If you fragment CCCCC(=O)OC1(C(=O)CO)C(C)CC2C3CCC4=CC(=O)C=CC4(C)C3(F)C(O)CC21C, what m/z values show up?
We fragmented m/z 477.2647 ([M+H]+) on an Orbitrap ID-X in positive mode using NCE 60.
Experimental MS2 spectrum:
Peak m/z,RelativeIntensity,ion
147.0810,1.000,C10H11O+
121.0651,0.579,C8H9O+
159.0811,0.561,
171.0812,0.557,
119.0859,0.535,C9H11+
107.0858,0.476,C8H11+
91.0544,0.442,C7H7+
105.0701,0.387,C8H9+
135.0809,0.339,C9H11O+
95.0857,0.293,C7H11+
263.1440,0.286,C16H20FO2+
93.0700,0.284,C7H9+
